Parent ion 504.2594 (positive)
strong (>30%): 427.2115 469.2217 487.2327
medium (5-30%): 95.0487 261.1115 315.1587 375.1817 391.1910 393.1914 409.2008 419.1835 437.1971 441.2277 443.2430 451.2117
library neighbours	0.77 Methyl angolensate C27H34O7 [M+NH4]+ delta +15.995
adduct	[M+NH4]+
neutral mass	486.2254
formula	C27H34O8
precursor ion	C27H38NO8+
fragments	487.2327 C27H35O8+; 469.2217 C27H33O7+; 427.2115 C25H31O6+
class	Lipids and lipid-like molecules > Prenol lipids > Triterpenoids
np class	Terpenoids > Triterpenoids > Limonoids
groups	ester; lactone; ketone; alcohol; methoxy; furan
smiles	C=C1C2CCC3(C)C(c4ccoc4)OC(=O)CC13OC1CC(=O)C(C)(C)C(C(O)C(=O)OC)C12C
name	Methyl 6-hydroxyangolensate
instrument	Orbitrap ID-X
collision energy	15% (normalized)
